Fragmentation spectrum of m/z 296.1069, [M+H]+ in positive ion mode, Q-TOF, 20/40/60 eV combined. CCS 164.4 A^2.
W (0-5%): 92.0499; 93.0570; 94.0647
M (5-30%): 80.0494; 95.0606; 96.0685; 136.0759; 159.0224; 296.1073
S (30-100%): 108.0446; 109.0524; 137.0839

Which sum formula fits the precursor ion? C13H18N3O3S+. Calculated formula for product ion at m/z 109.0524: C6H7NO+. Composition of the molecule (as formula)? C13H17N3O3S. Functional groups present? aniline nitrogen, sulfonamide, benzene ring, pyrazole. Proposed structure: Cc1n[nH]c(C)c1S(=O)(=O)Nc1ccccc1OCC. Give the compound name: N-(2-ethoxyphenyl)-3,5-dimethyl-1H-pyrazole-4-sulfonamide.
